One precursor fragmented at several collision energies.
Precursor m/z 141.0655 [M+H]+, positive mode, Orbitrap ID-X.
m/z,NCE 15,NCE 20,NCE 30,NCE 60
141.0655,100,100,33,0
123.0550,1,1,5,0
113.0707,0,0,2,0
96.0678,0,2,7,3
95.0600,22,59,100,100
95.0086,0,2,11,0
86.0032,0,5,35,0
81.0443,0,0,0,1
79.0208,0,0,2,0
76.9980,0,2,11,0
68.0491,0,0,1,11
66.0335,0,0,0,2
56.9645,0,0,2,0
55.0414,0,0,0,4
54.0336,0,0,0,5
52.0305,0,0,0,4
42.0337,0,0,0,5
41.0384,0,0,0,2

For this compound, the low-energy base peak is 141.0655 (C6H9N2O2+) and the high-energy base peak is 95.0600 (C5H7N2+).
formula: C6H8N2O2
name: 2-(1-methyl-1H-pyrazol-5-yl)acetic acid
smiles: c1(CC(=O)O)ccnn1C
